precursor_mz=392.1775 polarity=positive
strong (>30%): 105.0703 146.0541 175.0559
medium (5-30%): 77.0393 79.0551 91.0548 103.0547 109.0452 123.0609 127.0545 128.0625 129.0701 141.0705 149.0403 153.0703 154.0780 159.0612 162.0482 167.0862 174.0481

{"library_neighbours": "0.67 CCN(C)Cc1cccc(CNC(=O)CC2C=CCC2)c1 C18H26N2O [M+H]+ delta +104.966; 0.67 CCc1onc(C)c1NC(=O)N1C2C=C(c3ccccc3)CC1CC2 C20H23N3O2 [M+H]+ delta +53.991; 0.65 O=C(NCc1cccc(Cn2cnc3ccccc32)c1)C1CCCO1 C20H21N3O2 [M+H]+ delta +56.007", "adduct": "[M+H]+", "neutral_mass": "391.1696", "formula": "C23H22FN3O2", "smiles": "O=C(NCc1cccc(Cn2ccnc2)c1)C1CC12CCOc1ccc(F)cc12", "instrument": "Bruker timsTOF Pro 2", "collision_energy": "60 eV", "ccs": "186.6"}
